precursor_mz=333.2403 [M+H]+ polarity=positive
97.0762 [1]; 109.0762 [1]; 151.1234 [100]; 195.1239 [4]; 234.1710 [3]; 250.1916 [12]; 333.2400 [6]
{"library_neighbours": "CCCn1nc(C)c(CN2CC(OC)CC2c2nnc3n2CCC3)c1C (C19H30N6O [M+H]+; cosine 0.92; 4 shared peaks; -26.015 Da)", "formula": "C17H28N6O", "fragments": "250.1916 C14H24N3O+, 195.1239 C9H15N4O+, 151.1234 C9H15N2+", "rdbe": "7", "smiles": "COC1CC(c2nncn2C)N(Cc2cn(C)nc2C(C)(C)C)C1", "instrument": "Bruker timsTOF Pro 2", "collision_energy": "20 eV", "ccs": "260.5"}
